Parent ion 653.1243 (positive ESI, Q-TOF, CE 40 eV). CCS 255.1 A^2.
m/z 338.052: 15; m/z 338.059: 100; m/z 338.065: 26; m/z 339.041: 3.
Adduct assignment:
[2M+Na]+
Empirical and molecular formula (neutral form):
C15H13N3O3S
